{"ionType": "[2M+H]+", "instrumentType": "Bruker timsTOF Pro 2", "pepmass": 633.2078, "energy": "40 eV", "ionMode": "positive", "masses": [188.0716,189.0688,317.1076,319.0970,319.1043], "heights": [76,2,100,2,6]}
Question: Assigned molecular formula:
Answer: C15H16N4O2S
Question: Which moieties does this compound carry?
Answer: amide, lactam, benzene ring
Question: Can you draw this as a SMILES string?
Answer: CCc1nnc(NC(=O)c2cccc(N3CCCC3=O)c2)s1
